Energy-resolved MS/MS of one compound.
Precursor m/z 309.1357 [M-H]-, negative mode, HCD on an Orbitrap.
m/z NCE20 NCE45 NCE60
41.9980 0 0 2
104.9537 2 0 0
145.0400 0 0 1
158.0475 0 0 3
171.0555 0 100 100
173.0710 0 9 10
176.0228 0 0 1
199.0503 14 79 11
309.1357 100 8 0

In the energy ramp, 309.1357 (C17H17N4O2-) starts as the base peak and 171.0555 (C10H7N2O-) ends as it.
1. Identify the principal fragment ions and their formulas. 199.0503 C11H7N2O2-; 173.0710 C10H9N2O-; 171.0555 C10H7N2O-
2. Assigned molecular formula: C17H18N4O2
3. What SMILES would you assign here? Cn1cccc1CNC(=O)CCc1nc(=O)c2ccccc2[nH]1
